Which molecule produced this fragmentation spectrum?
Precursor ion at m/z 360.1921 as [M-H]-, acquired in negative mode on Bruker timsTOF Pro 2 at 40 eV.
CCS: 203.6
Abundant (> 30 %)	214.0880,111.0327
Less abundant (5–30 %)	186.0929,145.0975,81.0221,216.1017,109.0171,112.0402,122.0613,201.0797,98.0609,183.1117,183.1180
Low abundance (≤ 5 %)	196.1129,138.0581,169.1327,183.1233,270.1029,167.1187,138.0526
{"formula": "C19H27N3O4", "smiles": "Cc1ccc(CN2CC(C(=O)N(CCN(C)C)CC(=O)O)CC2=O)cc1"}
